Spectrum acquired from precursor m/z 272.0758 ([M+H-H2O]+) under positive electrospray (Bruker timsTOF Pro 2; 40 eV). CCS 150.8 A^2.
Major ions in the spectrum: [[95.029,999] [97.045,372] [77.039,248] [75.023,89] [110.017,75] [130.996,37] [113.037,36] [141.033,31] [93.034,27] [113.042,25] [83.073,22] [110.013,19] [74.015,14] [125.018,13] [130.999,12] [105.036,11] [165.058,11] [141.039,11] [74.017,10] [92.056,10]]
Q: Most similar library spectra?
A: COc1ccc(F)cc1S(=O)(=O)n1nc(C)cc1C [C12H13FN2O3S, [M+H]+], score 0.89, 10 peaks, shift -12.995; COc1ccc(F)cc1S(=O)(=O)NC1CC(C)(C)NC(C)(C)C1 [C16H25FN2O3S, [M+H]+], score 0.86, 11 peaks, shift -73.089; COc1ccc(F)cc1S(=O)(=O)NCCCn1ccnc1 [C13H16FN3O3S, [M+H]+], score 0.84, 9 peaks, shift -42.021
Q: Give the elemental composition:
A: C12H16FNO4S
Q: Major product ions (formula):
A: 130.996 C5H4FOS+; 110.017 C6H3FO+; 97.045 C6H6F+; 95.029 C6H4F+; 77.039 C6H5+; 75.023 C6H3+
Q: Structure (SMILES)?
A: COc1ccc(F)cc1S(=O)(=O)NCC1CCCO1
